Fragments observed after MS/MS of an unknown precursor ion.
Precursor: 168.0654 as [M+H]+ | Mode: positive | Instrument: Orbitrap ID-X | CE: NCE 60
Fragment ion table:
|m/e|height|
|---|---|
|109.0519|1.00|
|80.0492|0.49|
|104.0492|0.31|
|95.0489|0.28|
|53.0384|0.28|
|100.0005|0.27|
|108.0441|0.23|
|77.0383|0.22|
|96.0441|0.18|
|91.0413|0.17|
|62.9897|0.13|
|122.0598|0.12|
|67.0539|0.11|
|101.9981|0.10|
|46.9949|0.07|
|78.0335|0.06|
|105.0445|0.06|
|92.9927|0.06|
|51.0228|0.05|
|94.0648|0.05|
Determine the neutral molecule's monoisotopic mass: 167.0582
What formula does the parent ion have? C8H10NO3+
Dominant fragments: 109.0519 C6H7NO+; 104.0492 C7H6N+; 80.0492 C5H6N+
What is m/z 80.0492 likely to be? C5H6N+
Which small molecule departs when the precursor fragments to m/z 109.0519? C2H3O2
Predicted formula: C8H9NO3
From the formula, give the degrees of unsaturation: 5
Groups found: carboxylic acid; pyridine
Output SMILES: O=C(O)CCc1ccc(=O)[nH]c1
